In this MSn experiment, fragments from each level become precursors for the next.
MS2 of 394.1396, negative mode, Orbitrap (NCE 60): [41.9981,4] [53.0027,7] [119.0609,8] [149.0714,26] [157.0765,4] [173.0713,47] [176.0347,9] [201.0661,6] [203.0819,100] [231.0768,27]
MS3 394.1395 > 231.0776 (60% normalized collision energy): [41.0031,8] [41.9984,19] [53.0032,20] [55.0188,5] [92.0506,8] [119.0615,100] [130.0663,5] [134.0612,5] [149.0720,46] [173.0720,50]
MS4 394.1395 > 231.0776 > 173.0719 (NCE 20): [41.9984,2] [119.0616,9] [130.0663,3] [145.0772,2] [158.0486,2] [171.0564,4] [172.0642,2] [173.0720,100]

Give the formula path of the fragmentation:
C21H20N3O5- -(C9H9NO2)-> C12H11N2O3- -(C2H2O2)-> C10H9N2O-
adduct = [M-H]-
formula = C21H21N3O5
smiles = O=C(Nc1cnc2c(c1)COCC2)C1CC(=O)N(c2ccc3c(c2)OCCO3)C1
name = 1-(2,3-dihydro-1,4-benzodioxin-6-yl)-5-oxo-N-{5H,7H,8H-pyrano[4,3-b]pyridin-3-yl}pyrrolidine-3-carboxamide
